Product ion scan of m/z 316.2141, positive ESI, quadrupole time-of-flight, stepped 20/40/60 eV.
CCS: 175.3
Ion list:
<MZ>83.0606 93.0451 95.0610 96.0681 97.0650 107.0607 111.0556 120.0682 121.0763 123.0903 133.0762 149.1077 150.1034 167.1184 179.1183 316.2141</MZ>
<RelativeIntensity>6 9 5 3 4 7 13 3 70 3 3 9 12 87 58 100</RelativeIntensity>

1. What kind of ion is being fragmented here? [M+H]+
2. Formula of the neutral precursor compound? C17H25N5O
3. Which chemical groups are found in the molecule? secondary amine, imidazole
4. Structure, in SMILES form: Cc1nccnc1C(C)NCC1CCCOC1c1nccn1C
